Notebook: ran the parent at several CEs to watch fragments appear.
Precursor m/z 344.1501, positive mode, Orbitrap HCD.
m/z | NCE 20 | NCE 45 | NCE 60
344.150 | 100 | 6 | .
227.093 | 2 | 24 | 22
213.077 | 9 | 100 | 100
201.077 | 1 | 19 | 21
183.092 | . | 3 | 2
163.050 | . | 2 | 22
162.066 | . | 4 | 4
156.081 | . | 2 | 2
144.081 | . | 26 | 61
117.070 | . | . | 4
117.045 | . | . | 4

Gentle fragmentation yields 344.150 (C20H18N5O+) as the main ion, while stronger fragmentation makes 213.077 (C11H9N4O+) the main ion.
What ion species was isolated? [M+H]+. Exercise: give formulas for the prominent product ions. 227.093 C12H11N4O+; 213.077 C11H9N4O+; 201.077 C10H9N4O+; 144.081 C10H10N+. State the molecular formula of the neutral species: C20H17N5O. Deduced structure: c1coc(-c2ccnc3nc(CCCc4c[nH]c5ccccc45)nn23)c1.
